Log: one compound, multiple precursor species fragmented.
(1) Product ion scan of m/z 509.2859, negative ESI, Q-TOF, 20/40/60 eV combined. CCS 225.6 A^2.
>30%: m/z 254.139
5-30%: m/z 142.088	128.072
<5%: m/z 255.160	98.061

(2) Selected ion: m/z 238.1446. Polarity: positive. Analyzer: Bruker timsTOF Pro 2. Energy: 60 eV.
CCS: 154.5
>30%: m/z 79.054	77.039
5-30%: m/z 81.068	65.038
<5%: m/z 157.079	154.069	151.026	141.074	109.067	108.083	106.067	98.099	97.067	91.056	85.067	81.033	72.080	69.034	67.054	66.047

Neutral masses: 255.1466 from 509.2859 as [2M-H]-, 255.1479 from 238.1446 as [M+H-H2O]+.
What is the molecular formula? C13H21NO4. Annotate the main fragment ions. from the [2M-H]- precursor, 254.139 C13H20NO4-, 142.088 C7H12NO2-, 128.072 C6H10NO2-, 98.061 C5H8NO-. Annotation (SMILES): O=C(O)C(CNC(=O)C1CCCOC1)CC1CC1. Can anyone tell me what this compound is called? 2-(cyclopropylmethyl)-3-[(oxan-3-yl)formamido]propanoic acid.
